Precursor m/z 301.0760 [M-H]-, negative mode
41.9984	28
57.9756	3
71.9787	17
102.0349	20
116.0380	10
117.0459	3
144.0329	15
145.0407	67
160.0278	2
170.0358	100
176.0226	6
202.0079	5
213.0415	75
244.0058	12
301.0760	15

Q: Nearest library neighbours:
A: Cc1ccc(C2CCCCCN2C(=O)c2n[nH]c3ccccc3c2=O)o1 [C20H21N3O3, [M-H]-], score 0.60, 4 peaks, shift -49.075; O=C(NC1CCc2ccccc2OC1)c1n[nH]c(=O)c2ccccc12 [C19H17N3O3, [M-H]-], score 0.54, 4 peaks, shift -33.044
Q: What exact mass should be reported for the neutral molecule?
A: 302.0837
Q: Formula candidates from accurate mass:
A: C12H16FN2O4P (+0.3 ppm), C14H14N4O2S (-1.6 ppm), C11H12F2N4O4 (+2.0 ppm); 24 CHNOPSFCl formulas within 5 ppm
Q: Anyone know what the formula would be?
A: C14H14N4O2S
Q: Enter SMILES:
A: CCCCSc1nc(=O)c2nc3ccccc3c(=O)n2[nH]1
Q: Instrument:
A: Orbitrap ID-X, MSn scans merged into one pseudo-MS2
Q: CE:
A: merged NCE 20/40/45/60
